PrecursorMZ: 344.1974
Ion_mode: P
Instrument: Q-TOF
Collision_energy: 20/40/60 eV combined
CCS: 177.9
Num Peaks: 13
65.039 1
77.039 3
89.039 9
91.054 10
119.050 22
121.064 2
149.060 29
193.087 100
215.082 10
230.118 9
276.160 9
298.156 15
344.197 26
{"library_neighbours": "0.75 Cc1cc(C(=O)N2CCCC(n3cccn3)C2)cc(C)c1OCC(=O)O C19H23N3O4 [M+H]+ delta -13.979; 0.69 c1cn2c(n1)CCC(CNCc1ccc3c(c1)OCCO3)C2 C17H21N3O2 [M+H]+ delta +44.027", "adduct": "[M+H]+", "candidate_formulas": "C13H31Cl2N5O (-1.3 ppm), C19H25N3O3 (+1.5 ppm), C16H32ClF2NS (-3.2 ppm), C14H25F4N3O2 (+5.3 ppm), C16H29N3O3S (-8.3 ppm); 39 CHNOPSFCl formulas within 10 ppm", "formula": "C19H25N3O3", "fragments": "298.156 C17H20N3O2+; 193.087 C11H13O3+; 149.060 C9H9O2+; 119.050 C8H7O+; 91.054 C7H7+", "name": "1-[3-(ethoxymethyl)-4-methoxybenzoyl]-3-(1H-imidazol-1-yl)piperidine", "smiles": "CCOCc1cc(C(=O)N2CCCC(n3ccnc3)C2)ccc1OC"}
